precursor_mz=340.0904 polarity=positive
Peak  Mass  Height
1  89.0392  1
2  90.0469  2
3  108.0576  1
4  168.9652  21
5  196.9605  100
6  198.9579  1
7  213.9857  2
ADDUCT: [M+H]+
FORMULA: C16H22BrNO2
FRAGMENTS: 196.9605 C8H6BrO+, 168.9652 C7H6Br+
SMILES: Cc1ccc(Br)c(C(=O)NCCC2CCOC(C)C2)c1
INSTRUMENT: Bruker timsTOF Pro 2
COLLISION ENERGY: 40 eV
CCS: 172.8
